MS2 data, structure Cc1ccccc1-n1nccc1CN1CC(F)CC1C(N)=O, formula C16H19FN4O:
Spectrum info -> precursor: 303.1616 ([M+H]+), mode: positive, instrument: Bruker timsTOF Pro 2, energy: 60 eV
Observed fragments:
- 91.0550:18
- 102.0472:15
- 103.0549:14
- 115.0552:39
- 117.0583:23
- 117.0707:23
- 127.0549:39
- 129.0583:100
- 130.0654:56
- 131.0735:16
- 142.0658:12
- 143.0734:53
- 144.0813:94
- 154.0656:11
- 155.0615:55
- 156.0689:96
- 169.0769:22
- 170.0842:13
- 171.0918:17
